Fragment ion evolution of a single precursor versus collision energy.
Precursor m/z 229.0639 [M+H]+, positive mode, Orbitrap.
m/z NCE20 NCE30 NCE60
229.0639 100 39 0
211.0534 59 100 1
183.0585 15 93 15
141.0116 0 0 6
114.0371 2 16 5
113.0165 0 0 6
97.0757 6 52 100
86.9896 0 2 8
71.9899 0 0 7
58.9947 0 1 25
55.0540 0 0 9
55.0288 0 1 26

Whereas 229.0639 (C9H13N2O3S+) is the most intense fragment under gentle conditions, 97.0757 (C5H9N2+) prevails under harsh ones.
1. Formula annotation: C9H12N2O3S
2. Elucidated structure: O=C(O)CC1SC(N2CCCC2)=NC1=O
